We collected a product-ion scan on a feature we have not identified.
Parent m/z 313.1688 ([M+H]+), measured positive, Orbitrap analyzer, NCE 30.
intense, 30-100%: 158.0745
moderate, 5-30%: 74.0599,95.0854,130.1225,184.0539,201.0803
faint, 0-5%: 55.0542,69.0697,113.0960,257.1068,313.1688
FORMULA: C14H24N4O2S
SMILES: CC1(C)CC(NC(=O)Nc2nnc(C(C)(C)C)s2)CCO1
